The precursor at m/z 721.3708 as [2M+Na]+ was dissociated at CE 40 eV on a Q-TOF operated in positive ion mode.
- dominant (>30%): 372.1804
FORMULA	C20H23N5O
PRECURSOR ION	C40H46N10NaO2+
FRAGMENTS	372.1804 C20H23N5NaO+
RDBE	12
